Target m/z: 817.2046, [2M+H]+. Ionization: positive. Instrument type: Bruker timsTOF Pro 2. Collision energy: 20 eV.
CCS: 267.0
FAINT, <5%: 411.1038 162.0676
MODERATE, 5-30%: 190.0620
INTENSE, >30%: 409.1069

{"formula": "C21H17ClN4O3", "fragments": "190.0620 C9H8N3O2+", "smiles": "Cc1[nH]c2ccnn2c(=O)c1CC(=O)Nc1ccc(Oc2ccccc2Cl)cc1", "name": "N-[4-(2-chlorophenoxy)phenyl]-2-{5-methyl-7-oxo-4H,7H-pyrazolo[1,5-a]pyrimidin-6-yl}acetamide"}
